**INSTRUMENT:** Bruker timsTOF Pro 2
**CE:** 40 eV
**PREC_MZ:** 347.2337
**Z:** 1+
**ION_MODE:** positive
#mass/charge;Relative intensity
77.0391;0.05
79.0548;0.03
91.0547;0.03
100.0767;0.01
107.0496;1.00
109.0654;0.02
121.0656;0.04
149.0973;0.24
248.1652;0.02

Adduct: [M+H]+
Formula: C20H30N2O3
Fragments: 149.0973 C10H13O+; 121.0656 C8H9O+; 107.0496 C7H7O+; 79.0548 C6H7+; 77.0391 C6H5+
Smiles: COC1CC(C(=O)N2CCCC2)N(Cc2ccccc2OC(C)C)C1
Name: (2S,4S)-4-methoxy-1-{[2-(propan-2-yloxy)phenyl]methyl}-2-(pyrrolidine-1-carbonyl)pyrrolidine
